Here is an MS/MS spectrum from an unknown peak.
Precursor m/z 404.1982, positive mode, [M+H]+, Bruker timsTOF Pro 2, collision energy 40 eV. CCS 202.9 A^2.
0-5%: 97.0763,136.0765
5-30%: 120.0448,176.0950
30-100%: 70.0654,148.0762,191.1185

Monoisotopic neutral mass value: 403.1896. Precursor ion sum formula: C24H26N3O3+. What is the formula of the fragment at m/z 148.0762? C9H10NO+. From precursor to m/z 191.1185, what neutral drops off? C13H11NO2. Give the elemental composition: C24H25N3O3. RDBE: 14. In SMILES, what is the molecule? c1cccc(Oc2ccccc2)c1NC(=O)CN1CCN(c2ccc(O)cc2)CC1.
